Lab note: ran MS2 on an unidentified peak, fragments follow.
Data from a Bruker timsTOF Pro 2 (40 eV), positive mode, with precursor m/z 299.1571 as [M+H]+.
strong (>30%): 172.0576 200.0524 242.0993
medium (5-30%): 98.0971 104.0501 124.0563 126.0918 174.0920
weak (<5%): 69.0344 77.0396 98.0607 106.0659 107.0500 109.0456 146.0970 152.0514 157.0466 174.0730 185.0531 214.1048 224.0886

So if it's [M+H]+, the molecule itself is 299.1571 - 1.0073 = 298.1498 Da.
Taking C15H20F2N2O2 from the 24 candidates at 10 ppm (+1.8 ppm error, RDBE 6).
Going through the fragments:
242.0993 C12H14F2NO2+, loss of C3H7N
200.0524 C9H8F2NO2+, loss of C6H13N
174.0730 C8H10F2NO+, loss of C7H11NO
172.0576 C8H8F2NO+, loss of C7H13NO
126.0918 C7H12NO+, loss of C8H9F2NO
98.0971 C6H12N+, loss of C9H9F2NO2
69.0344 C4H5O+, loss of C11H16F2N2O
Suggested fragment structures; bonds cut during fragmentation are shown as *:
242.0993 *CCC(*)C(=O)Nc1ccc(C)c(OC(F)F)c1
200.0524 *C(=O)Nc1ccc(C)c(OC(F)F)c1
174.0730 *Nc1ccc(C)c(OC(F)F)c1
172.0576 *Nc1ccc(C)c(OC(F)F)c1
The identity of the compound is CCC1NCCC1C(=O)Nc1ccc(C)c(OC(F)F)c1, formula C15H20F2N2O2.
